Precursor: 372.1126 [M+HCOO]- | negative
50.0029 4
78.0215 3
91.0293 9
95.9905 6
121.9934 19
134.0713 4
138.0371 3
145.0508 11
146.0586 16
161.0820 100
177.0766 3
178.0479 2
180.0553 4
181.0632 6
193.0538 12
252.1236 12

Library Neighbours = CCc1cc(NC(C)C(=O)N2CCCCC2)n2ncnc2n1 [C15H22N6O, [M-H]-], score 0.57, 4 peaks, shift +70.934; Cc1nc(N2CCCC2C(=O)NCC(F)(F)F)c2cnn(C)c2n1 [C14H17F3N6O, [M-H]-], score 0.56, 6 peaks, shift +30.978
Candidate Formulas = C14H19FN3O3P (-1.3 ppm), C10H19ClF5N3O (+2.2 ppm), C16H17N5OS (-3.0 ppm), C12H19F2NO7 (+4.4 ppm), C11H20F2N3O4P (-4.7 ppm); 24 CHNOPSFCl formulas within 5 ppm
Formula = C16H17N5OS
Fragments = 193.0538 C8H9N4S-, 161.0820 C8H9N4-, 145.0508 C7H5N4-, 138.0371 C7H8NS-
Smiles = CC(C)c1nnc2ccc(SCC(=O)Nc3ccccc3)nn12
Instrument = Orbitrap ID-X
Collision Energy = NCE 60
